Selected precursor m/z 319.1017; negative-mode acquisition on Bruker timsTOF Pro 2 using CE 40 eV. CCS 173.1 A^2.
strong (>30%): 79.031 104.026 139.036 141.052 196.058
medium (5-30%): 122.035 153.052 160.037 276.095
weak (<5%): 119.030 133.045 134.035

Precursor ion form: [M-H]-. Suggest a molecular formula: C15H14F2N4O2. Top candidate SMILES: CC(CNC(=O)c1nccnc1C(N)=O)c1ccc(F)c(F)c1.
